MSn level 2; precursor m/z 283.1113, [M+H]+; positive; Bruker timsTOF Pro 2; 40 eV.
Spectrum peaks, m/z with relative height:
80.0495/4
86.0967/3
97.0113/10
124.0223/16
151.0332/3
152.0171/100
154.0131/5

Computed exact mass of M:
282.1038
Identify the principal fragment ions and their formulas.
152.0171 C7H6NOS+; 124.0223 C6H6NS+; 80.0495 C5H6N+
Q: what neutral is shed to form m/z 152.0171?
C6H13NO2
Determine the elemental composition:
C13H18N2O3S
Unsaturation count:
6
Functional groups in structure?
carboxylic acid; amide; thiazole
Propose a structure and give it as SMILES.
CCCC(C)(NC(=O)c1csc(C2CC2)n1)C(=O)O
